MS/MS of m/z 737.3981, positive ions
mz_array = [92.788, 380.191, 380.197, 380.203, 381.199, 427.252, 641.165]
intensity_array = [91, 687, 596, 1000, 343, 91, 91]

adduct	[2M+Na]+
neutral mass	357.2052
formula	C20H27N3O3
instrument	Bruker timsTOF Pro 2
collision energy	20 eV
ccs	278.6
